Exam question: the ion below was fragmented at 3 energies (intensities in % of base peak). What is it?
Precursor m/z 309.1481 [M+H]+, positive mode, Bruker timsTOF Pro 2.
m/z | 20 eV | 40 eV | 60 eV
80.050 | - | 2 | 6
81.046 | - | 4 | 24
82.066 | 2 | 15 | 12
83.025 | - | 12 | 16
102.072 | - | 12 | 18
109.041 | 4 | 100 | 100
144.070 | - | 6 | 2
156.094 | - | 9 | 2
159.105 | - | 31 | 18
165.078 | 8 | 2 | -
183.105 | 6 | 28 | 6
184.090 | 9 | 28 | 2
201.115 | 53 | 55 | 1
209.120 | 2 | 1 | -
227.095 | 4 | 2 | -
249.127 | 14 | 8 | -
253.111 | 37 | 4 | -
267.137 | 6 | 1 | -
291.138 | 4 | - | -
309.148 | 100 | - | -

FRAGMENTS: 249.127 C11H14FN6+, 201.115 C8H14FN4O+, 184.090 C8H11FN3O+, 183.105 C8H12FN4+, 159.105 C6H12FN4+, 102.072 C5H9FN+, 82.066 C5H8N+
FORMULA: C13H17FN6O2
SMILES: Cc1nc(C(=O)NCC2CC(F)CN2c2nnc(C)o2)c[nH]1
